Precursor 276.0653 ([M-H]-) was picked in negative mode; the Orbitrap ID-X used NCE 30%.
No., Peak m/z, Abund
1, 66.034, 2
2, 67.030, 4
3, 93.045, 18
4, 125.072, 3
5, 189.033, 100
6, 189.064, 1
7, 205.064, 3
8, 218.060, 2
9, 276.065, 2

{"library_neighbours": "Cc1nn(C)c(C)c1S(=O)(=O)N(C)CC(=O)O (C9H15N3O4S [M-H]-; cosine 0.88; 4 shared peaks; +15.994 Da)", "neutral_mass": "277.0732", "candidate_formulas": "C12H11F4NO2 (-0.1 ppm), C9H15N3O5S (-2.4 ppm), C10H16FN3OS2 (+2.5 ppm), C11H16ClNO5 (+3.2 ppm), C17H11NO3 (-4.8 ppm); 22 CHNOPSFCl formulas within 5 ppm", "formula": "C9H15N3O5S", "smiles": "COCCn1cc(S(=O)(=O)N(C)CC(=O)O)cn1"}
